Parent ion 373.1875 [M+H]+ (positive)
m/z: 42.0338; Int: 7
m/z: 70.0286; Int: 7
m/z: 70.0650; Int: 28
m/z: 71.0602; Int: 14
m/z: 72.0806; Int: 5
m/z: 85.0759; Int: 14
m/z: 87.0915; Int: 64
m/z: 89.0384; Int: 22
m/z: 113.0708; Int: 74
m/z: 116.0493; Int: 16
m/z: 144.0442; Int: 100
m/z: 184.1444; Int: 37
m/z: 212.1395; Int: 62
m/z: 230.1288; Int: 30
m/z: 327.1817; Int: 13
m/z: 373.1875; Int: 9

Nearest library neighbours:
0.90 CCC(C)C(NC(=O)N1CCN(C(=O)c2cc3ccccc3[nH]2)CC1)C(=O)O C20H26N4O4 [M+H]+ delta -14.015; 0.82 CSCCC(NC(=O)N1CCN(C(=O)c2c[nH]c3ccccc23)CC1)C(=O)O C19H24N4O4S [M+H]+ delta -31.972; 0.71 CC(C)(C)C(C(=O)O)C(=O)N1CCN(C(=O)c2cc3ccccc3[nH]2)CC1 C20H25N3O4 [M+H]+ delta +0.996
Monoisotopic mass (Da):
372.1798
Formula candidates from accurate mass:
C19H24N4O4 (+1.3 ppm), C17H29FN4S2 (-4.1 ppm), C9H22F6N8O (-5.0 ppm); 37 CHNOPSFCl formulas within 5 ppm
Best-fit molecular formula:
C19H24N4O4
Structure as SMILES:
CC(C)C(NC(=O)N1CCN(C(=O)c2cc3ccccc3[nH]2)CC1)C(=O)O
Instrument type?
Orbitrap ID-X, MSn scans merged into one pseudo-MS2
Which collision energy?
NCE 15/20/40/60 merged
